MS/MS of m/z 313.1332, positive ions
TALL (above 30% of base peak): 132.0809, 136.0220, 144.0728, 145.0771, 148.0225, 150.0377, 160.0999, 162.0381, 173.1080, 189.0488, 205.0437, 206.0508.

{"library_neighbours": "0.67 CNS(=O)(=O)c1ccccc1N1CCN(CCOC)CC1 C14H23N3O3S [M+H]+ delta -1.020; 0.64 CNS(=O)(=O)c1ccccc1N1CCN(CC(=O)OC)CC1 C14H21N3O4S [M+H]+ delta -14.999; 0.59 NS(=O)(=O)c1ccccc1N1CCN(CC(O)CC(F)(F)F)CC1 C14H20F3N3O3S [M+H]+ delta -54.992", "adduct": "[M+H]+", "candidate_formulas": "C13H20N4O3S (+1.0 ppm), C10H18F6N2O2 (-4.2 ppm), C10H19ClF2N6O (-5.7 ppm), C9H22ClN6O2P (+9.2 ppm), C13H25FO3S2 (+9.6 ppm); 41 CHNOPSFCl formulas within 10 ppm", "formula": "C13H20N4O3S", "smiles": "CNS(=O)(=O)c1ccccc1N1CCN(CC(N)=O)CC1", "instrument": "Bruker timsTOF Pro 2", "collision_energy": "40 eV", "ccs": "167.9"}
